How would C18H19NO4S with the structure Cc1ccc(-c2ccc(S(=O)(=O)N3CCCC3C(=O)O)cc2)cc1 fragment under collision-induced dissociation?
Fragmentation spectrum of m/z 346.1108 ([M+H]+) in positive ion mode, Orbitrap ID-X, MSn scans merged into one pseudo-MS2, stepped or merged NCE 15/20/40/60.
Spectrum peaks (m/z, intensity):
above 30% of base peak: [152.0619 [C12H8+]; 165.0698 [C13H9+]; 167.0854 [C13H11+]; 195.0917; 300.1056 [C17H18NO2S+]]
5-30%: [70.0649 [C4H8N+]; 155.0853 [C12H11+]; 166.0776 [C13H10+]; 183.0804; 185.0960; 231.0476 [C13H11O2S+]; 346.1107 [C18H20NO4S+]]
below 5%: [115.0541; 126.0462; 151.0541 [C12H7+]; 169.0647]
